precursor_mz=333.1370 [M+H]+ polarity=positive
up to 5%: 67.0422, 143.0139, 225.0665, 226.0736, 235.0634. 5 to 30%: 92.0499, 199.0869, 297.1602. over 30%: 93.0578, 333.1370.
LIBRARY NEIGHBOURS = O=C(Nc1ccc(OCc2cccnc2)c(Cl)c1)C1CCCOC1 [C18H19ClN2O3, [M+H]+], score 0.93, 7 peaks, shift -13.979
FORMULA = C18H21ClN2O2
SMILES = CC(C)(C)CC(=O)Nc1ccc(OCc2cccnc2)c(Cl)c1
INSTRUMENT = Bruker timsTOF Pro 2
COLLISION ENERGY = 20/40/60 eV combined
CCS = 174.8
